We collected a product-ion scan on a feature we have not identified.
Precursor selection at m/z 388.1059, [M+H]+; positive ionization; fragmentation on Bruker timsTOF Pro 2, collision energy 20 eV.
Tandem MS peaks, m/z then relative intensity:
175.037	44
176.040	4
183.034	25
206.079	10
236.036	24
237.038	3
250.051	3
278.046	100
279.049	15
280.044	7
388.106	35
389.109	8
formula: C15H16F3N5O2S
smiles: CN(Cc1ccccc1OC(F)(F)F)C(=O)CSc1nnnn1C1CC1
